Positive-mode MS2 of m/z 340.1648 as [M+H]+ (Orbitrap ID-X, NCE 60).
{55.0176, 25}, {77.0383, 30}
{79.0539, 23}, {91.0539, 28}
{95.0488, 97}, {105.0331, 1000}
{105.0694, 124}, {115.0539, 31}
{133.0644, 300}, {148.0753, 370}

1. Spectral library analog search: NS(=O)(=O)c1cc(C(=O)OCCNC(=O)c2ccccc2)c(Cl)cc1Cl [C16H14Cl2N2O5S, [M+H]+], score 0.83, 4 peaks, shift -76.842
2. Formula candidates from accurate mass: C14H22ClN7O (+0.3 ppm), C16H25ClF3NO (-0.5 ppm), C19H21N3O3 (-2.3 ppm); 24 CHNOPSFCl formulas within 5 ppm
3. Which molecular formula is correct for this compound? C19H21N3O3
4. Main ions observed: 148.0753 C9H10NO+, 133.0644 C9H9O+, 105.0331 C7H5O+
5. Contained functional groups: amide; alcohol; urea; benzene ring
6. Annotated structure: c1ccccc1C(=O)NCCNC(=O)NC1c2ccccc2CC1O
